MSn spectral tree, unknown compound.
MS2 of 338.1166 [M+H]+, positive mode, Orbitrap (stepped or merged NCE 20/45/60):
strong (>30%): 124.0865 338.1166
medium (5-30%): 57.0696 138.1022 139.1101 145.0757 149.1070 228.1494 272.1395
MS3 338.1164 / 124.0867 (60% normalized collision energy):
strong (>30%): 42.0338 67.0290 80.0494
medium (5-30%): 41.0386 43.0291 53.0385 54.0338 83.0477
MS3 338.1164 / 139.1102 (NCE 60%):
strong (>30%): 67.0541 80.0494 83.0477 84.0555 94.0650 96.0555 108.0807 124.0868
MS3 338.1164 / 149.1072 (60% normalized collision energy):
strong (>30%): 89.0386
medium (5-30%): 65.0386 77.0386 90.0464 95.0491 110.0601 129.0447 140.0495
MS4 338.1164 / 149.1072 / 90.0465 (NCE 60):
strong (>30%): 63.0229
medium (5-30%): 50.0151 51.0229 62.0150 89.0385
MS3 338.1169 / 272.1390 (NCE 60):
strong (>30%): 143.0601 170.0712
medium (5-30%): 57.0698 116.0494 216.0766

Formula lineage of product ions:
C15H20N3O4S+, minus C9H10O4S gives C6H10N3+
C15H20N3O4S+, minus C8H7O4S gives C7H13N3+
Q: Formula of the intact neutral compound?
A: C15H19N3O4S
Q: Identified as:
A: 5-[(3-tert-butyl-1H-pyrazol-5-yl)sulfamoyl]-2-methylbenzoic acid
Q: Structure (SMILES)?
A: CC(C)(C)c1cc(NS(=O)(=O)c2ccc(C)c(C(=O)O)c2)n[nH]1
